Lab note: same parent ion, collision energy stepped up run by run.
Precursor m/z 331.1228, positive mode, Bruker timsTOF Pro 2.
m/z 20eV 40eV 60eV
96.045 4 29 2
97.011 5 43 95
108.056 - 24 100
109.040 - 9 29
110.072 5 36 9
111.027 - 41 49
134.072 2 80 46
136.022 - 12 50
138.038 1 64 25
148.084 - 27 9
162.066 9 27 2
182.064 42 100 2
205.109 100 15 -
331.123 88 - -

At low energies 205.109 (C10H13N4O+) dominates the spectrum; 108.056 (C5H6N3+) does so at high energies.
{"adduct": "[M+H]+", "fragments": "205.109 C10H13N4O+; 182.064 C9H12NOS+; 162.066 C8H8N3O+; 138.038 C7H8NS+; 136.022 C7H6NS+; 134.072 C7H8N3+; 111.027 C6H7S+; 109.040 C5H5N2O+", "formula": "C16H18N4O2S", "smiles": "Cn1cc(-c2cc(CN3CCOC(c4ccsc4)C3)on2)cn1"}
